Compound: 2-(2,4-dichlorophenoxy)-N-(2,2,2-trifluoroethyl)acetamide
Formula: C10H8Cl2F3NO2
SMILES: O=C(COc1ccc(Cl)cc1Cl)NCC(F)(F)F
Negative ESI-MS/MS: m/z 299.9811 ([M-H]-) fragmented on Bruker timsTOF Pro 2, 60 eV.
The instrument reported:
BEGIN PEAKS
89.002;32% C6HO-
124.979;62% C6H2ClO-
160.956;100% C6H3Cl2O-
END PEAKS
